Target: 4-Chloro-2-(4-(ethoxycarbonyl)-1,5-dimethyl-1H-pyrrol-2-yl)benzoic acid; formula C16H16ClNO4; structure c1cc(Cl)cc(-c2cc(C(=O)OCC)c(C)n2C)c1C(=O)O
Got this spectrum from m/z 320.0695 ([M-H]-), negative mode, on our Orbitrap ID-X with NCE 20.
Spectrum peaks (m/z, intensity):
mass: [240.101,261.054,276.078,320.067]
rel_int: [11,6,100,19]
